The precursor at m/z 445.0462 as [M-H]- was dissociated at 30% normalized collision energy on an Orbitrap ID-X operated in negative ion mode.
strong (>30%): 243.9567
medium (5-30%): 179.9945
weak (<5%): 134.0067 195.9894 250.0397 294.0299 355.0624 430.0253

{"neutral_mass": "446.0541", "formula": "C19H18N4O3S3", "rdbe": "13", "groups": "sulfonamide, thioether, benzene ring, pyrazole, thiazole", "smiles": "s1c(SC)nc2ccc(S(=O)(=O)Nc3c(C)n(C)n(-c4ccccc4)c3=O)cc12"}
